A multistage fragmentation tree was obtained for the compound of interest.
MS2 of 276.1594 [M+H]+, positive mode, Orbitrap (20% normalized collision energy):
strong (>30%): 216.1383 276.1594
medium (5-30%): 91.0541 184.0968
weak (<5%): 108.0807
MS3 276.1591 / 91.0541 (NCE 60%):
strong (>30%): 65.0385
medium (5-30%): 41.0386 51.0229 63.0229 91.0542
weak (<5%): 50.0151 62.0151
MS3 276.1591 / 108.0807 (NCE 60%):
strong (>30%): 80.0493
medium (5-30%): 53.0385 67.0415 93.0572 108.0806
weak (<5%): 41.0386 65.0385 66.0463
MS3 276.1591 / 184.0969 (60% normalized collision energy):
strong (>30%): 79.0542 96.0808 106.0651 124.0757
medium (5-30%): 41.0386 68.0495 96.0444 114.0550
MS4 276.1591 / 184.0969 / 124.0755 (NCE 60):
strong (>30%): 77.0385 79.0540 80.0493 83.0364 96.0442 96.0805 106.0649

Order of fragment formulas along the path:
C16H22NO3+, minus C9H15NO3 gives C7H7+
C16H22NO3+, minus C9H12O3 gives C7H10N+
C16H22NO3+, minus C7H8 gives C9H14NO3+, minus C2H4O2 gives C7H10NO+
formula: C16H21NO3
smiles: COC(=O)C12CCCN1CC(OCc1ccccc1)C2
name: Methyl (2R,7aR)-2-(benzyloxy)tetrahydro-1H-pyrrolizine-7a(5H)-carboxylate
